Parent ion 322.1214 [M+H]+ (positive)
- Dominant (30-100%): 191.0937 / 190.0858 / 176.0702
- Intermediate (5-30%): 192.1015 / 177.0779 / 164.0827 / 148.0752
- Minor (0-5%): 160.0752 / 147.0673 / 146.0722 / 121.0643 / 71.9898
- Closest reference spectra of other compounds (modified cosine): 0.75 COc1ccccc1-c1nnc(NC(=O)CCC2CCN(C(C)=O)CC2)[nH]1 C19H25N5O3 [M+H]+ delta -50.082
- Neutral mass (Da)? 321.1147
- Which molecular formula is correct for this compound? C15H19N3O3S
- Fragmentation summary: 192.1015 C11H14NO2+, 191.0937 C11H13NO2+, 190.0858 C11H12NO2+, 176.0702 C10H10NO2+, 148.0752 C9H10NO+
- Characteristic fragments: 121.0643 = methoxybenzyl
- What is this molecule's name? 6,7-dimethoxy-2-[3-(methoxymethyl)-1,2,4-thiadiazol-5-yl]-1,2,3,4-tetrahydroisoquinoline
- Predicted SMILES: COCc1nsc(N2CCc3cc(OC)c(OC)cc3C2)n1
- Instrument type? Orbitrap ID-X
- CE: NCE 60%
